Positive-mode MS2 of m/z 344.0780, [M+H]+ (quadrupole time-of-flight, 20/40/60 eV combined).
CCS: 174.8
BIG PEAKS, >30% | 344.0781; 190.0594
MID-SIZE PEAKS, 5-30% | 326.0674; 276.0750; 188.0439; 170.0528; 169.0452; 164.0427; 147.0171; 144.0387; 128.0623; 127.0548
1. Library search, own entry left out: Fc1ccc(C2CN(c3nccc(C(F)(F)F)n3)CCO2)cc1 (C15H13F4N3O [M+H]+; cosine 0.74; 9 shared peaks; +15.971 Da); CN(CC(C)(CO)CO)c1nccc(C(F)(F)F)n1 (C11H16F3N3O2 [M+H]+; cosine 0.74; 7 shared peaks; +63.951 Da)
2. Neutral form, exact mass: 343.0699
3. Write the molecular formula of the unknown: C15H13ClF3N3O
4. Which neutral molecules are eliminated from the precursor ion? H2O (water) to 326.0674
5. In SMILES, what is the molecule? FC(F)(F)c1ccnc(N2CCOC(c3cccc(Cl)c3)C2)n1
6. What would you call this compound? 2-(3-chlorophenyl)-4-[4-(trifluoromethyl)pyrimidin-2-yl]morpholine
